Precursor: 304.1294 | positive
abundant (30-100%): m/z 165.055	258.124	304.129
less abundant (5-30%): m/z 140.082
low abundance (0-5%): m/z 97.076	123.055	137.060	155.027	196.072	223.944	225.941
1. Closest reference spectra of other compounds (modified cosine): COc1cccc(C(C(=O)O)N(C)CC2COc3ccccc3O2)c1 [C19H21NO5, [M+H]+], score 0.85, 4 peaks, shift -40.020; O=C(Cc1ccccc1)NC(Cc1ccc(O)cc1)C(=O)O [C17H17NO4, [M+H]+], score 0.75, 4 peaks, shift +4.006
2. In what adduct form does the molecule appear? [M+H]+
3. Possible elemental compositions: C15H17N3O4 (+0.7 ppm), C12H21ClF3NO2 (+2.7 ppm), C12H18FN3O5 (-3.1 ppm); 18 CHNOPSFCl formulas within 5 ppm
4. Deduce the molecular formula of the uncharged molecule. C15H17N3O4
5. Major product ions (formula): 258.124 C14H16N3O2+; 196.072 C8H10N3O3+; 165.055 C9H9O3+; 140.082 C6H10N3O+; 137.060 C8H9O2+
6. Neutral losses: CH2O2 (formic acid (or H2O + CO)) to 258.124
7. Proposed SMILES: COc1ccc(C(NC(=O)c2cc(C)nn2C)C(=O)O)cc1
8. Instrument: Orbitrap ID-X
9. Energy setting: 20% (normalized)
